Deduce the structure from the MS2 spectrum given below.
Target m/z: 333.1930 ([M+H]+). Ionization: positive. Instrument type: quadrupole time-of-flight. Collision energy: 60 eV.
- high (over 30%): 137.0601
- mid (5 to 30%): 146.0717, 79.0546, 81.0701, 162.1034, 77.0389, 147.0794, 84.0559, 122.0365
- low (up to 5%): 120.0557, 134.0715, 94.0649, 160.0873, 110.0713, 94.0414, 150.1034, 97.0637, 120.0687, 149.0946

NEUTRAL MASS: 332.1848
FORMULA: C17H24N4O3
RDBE: 8
SMILES: C(C)c1oc(C(=O)NCC2CC(c3nncn3C)CC2O)cc1C
